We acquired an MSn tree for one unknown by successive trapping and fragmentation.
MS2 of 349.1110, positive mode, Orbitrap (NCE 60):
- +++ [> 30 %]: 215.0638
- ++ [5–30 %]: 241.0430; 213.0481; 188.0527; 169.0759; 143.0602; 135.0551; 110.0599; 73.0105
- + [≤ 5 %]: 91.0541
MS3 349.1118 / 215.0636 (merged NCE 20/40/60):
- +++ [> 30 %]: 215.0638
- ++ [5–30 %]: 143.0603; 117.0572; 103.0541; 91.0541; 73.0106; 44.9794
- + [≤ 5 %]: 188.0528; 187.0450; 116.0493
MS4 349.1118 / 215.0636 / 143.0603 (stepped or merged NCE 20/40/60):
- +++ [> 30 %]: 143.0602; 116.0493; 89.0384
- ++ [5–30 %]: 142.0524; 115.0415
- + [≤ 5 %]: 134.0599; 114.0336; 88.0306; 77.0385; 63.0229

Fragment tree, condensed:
C19H17N4OS+, minus C7H6N2O gives C12H11N2S+
Ionization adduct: [M+H]+
Give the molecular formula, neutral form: C19H16N4OS
Proper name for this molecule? SDCCGSBI-0133601.P001
Report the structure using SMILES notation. Cc1ccnc(NC(=O)c2sc3nc(-c4ccccc4)cn3c2C)c1
